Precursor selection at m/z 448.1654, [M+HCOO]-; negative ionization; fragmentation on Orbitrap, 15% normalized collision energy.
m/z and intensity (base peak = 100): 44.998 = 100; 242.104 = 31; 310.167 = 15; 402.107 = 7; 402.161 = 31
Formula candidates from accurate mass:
C20H18FN9 (+0.7 ppm), C19H25N5O3S (-1.5 ppm), C19H22FN5O4 (+4.0 ppm), C17H24F3N5OS (+4.5 ppm); 56 CHNOPSFCl formulas within 5 ppm
What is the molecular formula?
C19H25N5O3S
Resolved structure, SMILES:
C1N(C(=O)C(C)n2nnc(-c3ccccc3)n2)CCS(=O)(=O)C12CCCCC2
